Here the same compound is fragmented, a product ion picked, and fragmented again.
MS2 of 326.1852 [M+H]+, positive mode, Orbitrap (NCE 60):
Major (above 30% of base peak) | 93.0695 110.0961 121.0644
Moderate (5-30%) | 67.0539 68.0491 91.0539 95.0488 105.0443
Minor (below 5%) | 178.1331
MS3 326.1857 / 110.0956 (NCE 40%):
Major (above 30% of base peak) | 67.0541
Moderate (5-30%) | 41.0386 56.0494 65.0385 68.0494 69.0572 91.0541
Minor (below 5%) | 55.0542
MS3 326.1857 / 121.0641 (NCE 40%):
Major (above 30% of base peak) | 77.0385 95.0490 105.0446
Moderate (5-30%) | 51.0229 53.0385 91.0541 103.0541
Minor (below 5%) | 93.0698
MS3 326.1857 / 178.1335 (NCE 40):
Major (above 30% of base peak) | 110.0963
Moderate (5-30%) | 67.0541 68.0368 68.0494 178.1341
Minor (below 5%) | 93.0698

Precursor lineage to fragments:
C19H24N3O2+, minus C12H12N2O2 gives C7H12N+
C19H24N3O2+, minus C11H15N3O gives C8H9O+
C19H24N3O2+, minus C9H8O2 gives C10H16N3+
formula: C19H23N3O2
smiles: CC(Oc1ccccc1)C(=O)N1C2CCC1CC(n1cccn1)C2
